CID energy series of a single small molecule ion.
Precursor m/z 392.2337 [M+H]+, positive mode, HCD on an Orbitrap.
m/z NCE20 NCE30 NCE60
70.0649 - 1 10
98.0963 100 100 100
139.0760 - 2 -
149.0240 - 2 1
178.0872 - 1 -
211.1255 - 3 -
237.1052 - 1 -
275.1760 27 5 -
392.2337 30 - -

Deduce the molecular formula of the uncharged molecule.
C24H29N3O2
Structure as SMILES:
COc1ccc(C(CNC(=O)C2CCCCN2C)c2c[nH]c3ccccc23)cc1
